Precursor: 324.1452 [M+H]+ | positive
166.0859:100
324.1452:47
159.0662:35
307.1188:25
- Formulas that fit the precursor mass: C17H17N5O2 (-0.9 ppm), C14H21ClF3N3 (+1.0 ppm), C9H21N7O4S (+1.1 ppm), C16H21NO6 (+3.2 ppm), C14H18FN5O3 (-4.5 ppm); 17 CHNOPSFCl formulas within 5 ppm
- Elemental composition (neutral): C17H17N5O2
- Can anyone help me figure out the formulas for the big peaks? 307.1188 C17H15N4O2+; 159.0662 C8H7N4+
- Please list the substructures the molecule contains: phenol, guanidine, benzene ring, imidazole
- Give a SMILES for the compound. CCOc1cc(C2N=C(N)Nc3nc4ccccc4n32)ccc1O
- Instrument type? Orbitrap ID-X
- Energy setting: NCE 30%
